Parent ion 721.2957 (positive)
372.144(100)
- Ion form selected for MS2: [2M+Na]+
- Predicted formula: C19H19N5O2
- MS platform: Bruker timsTOF Pro 2
- Which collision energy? stepped 20/40/60 eV
- Collision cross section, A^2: 260.4
